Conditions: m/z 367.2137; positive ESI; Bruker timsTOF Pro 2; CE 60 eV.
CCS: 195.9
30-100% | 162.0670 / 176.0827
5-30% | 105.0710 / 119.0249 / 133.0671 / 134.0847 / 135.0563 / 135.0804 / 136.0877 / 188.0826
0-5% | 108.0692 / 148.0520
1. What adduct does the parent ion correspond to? [M+H]+
2. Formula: C21H26N4O2
3. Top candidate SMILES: c1cccc2c1CCOC2CC(=O)Nc1ccc(N2CCN(C)CC2)nc1
